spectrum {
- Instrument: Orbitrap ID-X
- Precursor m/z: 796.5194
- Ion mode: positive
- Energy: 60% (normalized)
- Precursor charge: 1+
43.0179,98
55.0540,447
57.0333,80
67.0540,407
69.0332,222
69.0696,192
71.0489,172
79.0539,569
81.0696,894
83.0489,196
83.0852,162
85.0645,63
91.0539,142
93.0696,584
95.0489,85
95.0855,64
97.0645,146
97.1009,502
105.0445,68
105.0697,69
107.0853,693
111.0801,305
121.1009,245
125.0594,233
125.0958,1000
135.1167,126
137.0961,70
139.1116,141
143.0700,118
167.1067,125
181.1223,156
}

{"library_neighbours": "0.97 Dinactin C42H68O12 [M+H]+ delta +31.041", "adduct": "[M+NH4]+", "neutral_mass": "778.4867", "formula": "C43H70O12", "class": "Macrolides and analogues", "np_class": "Polyketides; Polyethers", "groups": "lactone", "smiles": "CCC1CC2CCC(O2)C(C)C(=O)OC(CC)CC2CCC(O2)C(C)C(=O)OC(CC)CC2CCC(O2)C(C)C(=O)OC(C)CC2CCC(O2)C(C)C(=O)O1", "name": "Trinactin", "main_genus": "Streptomyces"}
